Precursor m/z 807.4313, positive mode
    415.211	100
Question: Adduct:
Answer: [2M+Na]+
Question: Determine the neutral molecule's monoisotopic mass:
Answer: 392.2212
Question: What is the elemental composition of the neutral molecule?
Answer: C23H28N4O2
Question: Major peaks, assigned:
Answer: 415.211 C23H28N4NaO2+
Question: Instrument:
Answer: Bruker timsTOF Pro 2
Question: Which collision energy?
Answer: stepped 20/40/60 eV
Question: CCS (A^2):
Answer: 288.9
